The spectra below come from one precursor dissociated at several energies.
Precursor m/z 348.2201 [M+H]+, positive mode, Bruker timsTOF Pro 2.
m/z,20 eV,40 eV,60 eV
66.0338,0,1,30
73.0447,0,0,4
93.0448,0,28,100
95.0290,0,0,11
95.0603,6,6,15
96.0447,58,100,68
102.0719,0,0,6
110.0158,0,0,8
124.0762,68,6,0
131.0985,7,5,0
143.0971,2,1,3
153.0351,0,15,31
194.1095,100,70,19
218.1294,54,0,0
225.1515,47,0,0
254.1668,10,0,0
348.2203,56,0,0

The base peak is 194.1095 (C10H13FN3+) when the collision energy is low and 93.0448 (C5H5N2+) when it is high.
formula	C18H26FN5O
smiles	CCc1noc(C)c1CN(C)CC1CC(F)CN1Cc1cncnc1
